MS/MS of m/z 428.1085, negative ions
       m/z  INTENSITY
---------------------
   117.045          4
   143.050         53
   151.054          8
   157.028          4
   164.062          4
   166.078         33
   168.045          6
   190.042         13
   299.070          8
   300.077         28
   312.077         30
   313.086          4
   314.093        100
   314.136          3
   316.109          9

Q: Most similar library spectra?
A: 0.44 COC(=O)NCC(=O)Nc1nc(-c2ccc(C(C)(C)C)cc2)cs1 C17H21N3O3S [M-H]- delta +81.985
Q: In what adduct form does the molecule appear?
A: [M-H]-
Q: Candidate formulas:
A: C21H20FN3O4S (-0.2 ppm), C14H20N7O7P (-0.9 ppm), C10H23ClF3N7O4S (-3.5 ppm), C27H15F4N (+4.0 ppm); 114 CHNOPSFCl formulas within 5 ppm
Q: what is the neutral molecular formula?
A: C21H20FN3O4S
Q: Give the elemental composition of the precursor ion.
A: C21H19FN3O4S-
Q: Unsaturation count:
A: 13
Q: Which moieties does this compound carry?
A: amide, aniline nitrogen, sulfonamide, benzene ring, aryl fluoride
Q: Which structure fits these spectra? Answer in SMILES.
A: CCOc1ccc2ccccc2c1C(=O)Nc1cc2c(cc1F)N(C)S(=O)(=O)N2C
Q: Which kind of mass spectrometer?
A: Orbitrap ID-X
Q: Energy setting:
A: NCE 60
